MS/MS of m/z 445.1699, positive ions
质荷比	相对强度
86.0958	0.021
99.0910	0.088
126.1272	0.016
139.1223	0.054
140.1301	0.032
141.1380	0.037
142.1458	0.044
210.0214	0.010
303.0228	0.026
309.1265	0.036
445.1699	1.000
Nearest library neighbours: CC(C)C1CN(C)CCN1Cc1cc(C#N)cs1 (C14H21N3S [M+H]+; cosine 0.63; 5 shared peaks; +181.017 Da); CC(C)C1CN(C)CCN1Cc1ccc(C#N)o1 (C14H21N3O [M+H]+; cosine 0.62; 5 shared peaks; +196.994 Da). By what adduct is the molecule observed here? [M+H]+. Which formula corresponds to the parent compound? C22H25FN4O3S. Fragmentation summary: 142.1458 C8H18N2+, 141.1380 C8H17N2+, 140.1301 C8H16N2+, 139.1223 C8H15N2+, 99.0910 C5H11N2+. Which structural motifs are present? tertiary amine; sulfonamide; benzene ring; piperazine; aryl fluoride. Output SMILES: CCCCN1CCN(S(=O)(=O)c2ccccc2-c2nc(-c3ccc(F)cc3)no2)CC1. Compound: 1-BUTYL-4-{2-[3-(4-FLUOROPHENYL)-1,2,4-OXADIAZOL-5-YL]BENZENESULFONYL}PIPERAZINE. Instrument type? Orbitrap ID-X. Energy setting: NCE 20%.
